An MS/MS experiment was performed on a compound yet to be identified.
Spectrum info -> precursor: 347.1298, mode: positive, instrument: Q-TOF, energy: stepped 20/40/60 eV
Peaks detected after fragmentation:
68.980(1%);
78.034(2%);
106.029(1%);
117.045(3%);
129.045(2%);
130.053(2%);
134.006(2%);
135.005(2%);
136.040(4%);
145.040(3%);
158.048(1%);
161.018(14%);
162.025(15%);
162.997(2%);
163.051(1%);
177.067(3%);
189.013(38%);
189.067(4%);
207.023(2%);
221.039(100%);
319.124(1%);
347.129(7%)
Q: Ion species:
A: [M+H]+
Q: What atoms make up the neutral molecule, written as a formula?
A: C15H18N6O2S
Q: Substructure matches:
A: ester; methoxy; thioether; pyridine; imidazole
Q: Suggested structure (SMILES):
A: c1(SCc2cn3cccc(C(=O)OC)c3n2)nnnn1CC(C)C
Q: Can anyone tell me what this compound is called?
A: methyl 2-({[1-(2-methylpropyl)-1H-1,2,3,4-tetrazol-5-yl]sulfanyl}methyl)imidazo[1,2-a]pyridine-8-carboxylate
